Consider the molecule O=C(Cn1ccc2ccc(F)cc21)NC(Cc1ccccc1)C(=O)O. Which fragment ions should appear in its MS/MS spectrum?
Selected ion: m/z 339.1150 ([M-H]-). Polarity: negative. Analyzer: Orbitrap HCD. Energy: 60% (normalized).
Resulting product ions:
41.9979 41
72.0083 18
91.0544 4
126.0338 4
134.0401 100
146.0400 19
147.0439 44
148.0556 4
164.0703 16
